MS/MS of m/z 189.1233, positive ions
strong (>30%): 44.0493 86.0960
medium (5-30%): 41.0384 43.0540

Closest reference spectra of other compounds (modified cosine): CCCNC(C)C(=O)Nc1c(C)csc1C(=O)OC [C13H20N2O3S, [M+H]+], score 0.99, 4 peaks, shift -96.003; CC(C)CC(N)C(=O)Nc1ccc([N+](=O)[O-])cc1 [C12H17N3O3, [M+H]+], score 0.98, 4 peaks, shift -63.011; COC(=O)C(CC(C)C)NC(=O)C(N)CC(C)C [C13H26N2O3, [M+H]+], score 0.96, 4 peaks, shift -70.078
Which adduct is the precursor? [M+H]+
Computed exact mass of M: 188.1161
State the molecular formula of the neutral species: C8H16N2O3
Determine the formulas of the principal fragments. 86.0960 C5H12N+, 44.0493 C2H6N+, 43.0540 C3H7+
What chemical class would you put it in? Organic acids and derivatives > Carboxylic acids and derivatives
Structure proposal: CC(C)CC(NC(=O)CN)C(=O)O
What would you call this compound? Glycyl-L-leucine
Instrument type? Orbitrap ID-X
CE: NCE 60
